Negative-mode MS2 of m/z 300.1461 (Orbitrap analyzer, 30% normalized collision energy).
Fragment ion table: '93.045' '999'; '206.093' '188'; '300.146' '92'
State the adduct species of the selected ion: [M-H]-. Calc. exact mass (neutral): 301.1539. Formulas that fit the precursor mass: C15H27NOS2 (-0.1 ppm), C11H24FNO7 (-1.0 ppm), C15H19N5O2 (-1.7 ppm); 11 CHNOPSFCl formulas within 5 ppm. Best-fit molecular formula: C15H19N5O2. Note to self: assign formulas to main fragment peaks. 206.093 C10H12N3O2-, 93.045 C5H5N2-. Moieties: amide, pyrazole. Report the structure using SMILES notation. C1CCC(CNC(=O)c2ccnnc2C)(c2cnn(C)c2)O1.
